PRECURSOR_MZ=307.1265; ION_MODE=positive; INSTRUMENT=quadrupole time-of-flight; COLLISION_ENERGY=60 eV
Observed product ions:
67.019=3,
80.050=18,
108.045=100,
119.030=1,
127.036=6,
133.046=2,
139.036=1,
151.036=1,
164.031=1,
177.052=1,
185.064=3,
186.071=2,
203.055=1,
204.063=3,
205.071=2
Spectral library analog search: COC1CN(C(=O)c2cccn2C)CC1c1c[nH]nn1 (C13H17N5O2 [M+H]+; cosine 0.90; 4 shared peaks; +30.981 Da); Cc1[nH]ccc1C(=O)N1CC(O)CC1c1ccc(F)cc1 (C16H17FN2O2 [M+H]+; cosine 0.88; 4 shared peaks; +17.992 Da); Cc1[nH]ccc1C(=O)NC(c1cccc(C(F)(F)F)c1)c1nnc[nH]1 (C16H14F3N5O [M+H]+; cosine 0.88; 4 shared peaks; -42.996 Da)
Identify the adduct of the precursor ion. [M+H]+
Q: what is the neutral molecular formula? C16H16F2N2O2
Fragment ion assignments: 127.036 C7H5F2+; 108.045 C6H6NO+
Anyone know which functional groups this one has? amide, benzene ring, morpholine, aryl fluoride
2D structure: Cc1[nH]ccc1C(=O)N1CCOC(c2ccc(F)cc2F)C1
Identify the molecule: 2-(2,4-difluorophenyl)-4-(2-methyl-1H-pyrrole-3-carbonyl)morpholine
